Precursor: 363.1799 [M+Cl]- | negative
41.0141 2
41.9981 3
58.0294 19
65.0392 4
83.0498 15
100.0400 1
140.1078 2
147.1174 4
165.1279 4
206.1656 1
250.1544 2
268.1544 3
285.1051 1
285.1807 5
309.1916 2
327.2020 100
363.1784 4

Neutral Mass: 328.2111
Formula: C15H28N4O4
Fragments: 327.2020 C15H27N4O4-, 268.1544 C14H22NO4-, 165.1279 C11H17O-, 83.0498 C5H7O-, 58.0294 C2H4NO-
Neutral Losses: ClH (hydrogen chloride) to 327.2020
Diagnostic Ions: 41.9981 = cyanate
Groups: carboxylic acid, amide, alcohol, guanidine
Name: Peramivir
Smiles: CCC(CC)C(NC(C)=O)C1C(N=C(N)N)CC(C(=O)O)C1O
Instrument: Orbitrap ID-X
Collision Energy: merged NCE 15/20/60
